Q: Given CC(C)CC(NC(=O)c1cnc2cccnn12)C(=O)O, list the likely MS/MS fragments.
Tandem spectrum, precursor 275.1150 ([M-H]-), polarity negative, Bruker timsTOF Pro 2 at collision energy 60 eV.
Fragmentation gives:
93.0460 100
118.0403 90
91.0299 53
92.0381 6
82.0667 5
119.0364 4
65.0144 3
66.0357 3
